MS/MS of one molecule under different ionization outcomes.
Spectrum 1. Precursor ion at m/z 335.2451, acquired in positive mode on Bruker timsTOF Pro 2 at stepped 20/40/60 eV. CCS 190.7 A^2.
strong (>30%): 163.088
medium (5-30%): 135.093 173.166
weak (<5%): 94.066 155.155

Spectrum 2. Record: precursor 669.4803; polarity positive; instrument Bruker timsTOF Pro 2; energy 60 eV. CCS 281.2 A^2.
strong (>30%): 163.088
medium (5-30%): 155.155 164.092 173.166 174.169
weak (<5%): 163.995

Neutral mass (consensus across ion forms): 334.2378 from 335.2451 as [M+H]+, 334.2365 from 669.4803 as [2M+H]+
What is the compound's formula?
C18H30N4O2
Fragment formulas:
from the [2M+H]+ precursor, 173.166 C9H21N2O+; 163.088 C9H11N2O+; 155.155 C9H19N2+
Identify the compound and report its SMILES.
C(N1CCN(C(=O)Nc2c(C)cc(C)nc2C)CC1C)C(C)(C)O
